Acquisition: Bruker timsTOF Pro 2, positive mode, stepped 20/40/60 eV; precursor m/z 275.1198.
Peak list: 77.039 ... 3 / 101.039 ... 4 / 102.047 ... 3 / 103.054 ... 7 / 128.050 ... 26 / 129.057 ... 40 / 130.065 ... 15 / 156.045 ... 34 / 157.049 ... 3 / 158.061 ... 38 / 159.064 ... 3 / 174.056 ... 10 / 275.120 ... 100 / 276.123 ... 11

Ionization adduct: [M+H]+
Formula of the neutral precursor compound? C15H15FN2O2
Output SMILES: O=C(c1cccc2ccncc12)N1CC(F)CC1CO
